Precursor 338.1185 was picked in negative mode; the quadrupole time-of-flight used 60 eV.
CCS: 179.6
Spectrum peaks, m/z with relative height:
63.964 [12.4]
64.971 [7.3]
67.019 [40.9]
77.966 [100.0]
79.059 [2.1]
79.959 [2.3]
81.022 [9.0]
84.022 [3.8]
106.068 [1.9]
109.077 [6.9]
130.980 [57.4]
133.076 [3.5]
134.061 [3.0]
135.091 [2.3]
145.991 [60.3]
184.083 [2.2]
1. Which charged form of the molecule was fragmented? [M-H]-
2. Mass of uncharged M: 339.1253
3. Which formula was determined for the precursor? C15H20N3O4S-
4. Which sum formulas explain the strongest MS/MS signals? 145.991 C4H4NO3S-, 130.980 C4H3O3S-, 77.966 NO2S-
5. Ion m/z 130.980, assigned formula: C4H3O3S-
6. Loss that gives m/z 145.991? C11H16N2O
7. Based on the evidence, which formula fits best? C15H21N3O4S
8. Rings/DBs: 7
9. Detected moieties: sulfonamide; furan; pyrazole
10. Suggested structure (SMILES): Cc1nn(C)c(C)c1C1OCCC1CNS(=O)(=O)c1ccco1
